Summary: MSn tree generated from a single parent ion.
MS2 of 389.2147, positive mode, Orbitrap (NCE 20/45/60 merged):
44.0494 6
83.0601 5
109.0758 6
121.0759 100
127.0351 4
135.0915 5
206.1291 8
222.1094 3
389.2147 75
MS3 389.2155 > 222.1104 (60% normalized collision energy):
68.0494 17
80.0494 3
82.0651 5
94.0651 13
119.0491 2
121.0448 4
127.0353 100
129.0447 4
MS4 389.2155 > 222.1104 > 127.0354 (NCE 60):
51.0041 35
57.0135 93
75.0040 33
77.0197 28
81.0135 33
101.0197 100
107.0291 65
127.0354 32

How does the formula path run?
C21H27F2N4O+ -(C8H13N3O)-> C13H14F2N+ -(C6H9N)-> C7H5F2+
1. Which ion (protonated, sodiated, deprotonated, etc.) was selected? [M+H]+
2. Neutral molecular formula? C21H26F2N4O
3. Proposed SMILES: Cn1ccnc1C1CN(CCCc2c(F)cccc2F)CC1NC(=O)C1CC1
